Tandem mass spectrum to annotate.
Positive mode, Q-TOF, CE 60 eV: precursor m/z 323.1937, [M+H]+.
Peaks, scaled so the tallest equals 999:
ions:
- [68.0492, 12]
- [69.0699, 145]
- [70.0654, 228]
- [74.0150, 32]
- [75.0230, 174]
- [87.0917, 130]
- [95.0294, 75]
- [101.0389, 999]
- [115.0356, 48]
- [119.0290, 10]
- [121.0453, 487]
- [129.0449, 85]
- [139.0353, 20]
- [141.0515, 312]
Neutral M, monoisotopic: 322.1857. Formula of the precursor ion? C18H25F2N2O+. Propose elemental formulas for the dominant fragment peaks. 141.0515 C8H7F2+, 121.0453 C8H6F+, 101.0389 C8H5+, 95.0294 C6H4F+, 87.0917 C4H11N2+, 75.0230 C6H3+, 70.0654 C4H8N+, 69.0699 C5H9+. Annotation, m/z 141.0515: C8H7F2+. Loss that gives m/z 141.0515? C10H18N2O. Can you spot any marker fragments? 70.0654 = pyrrolinium (proline/pyrrolidine immonium). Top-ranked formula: C18H24F2N2O. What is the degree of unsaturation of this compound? 7. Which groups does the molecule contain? amide, secondary amine, benzene ring, pyrrolidine, aryl fluoride. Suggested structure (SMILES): CC(NC1CCN(C(=O)C2CCCC2)C1)c1cc(F)cc(F)c1.
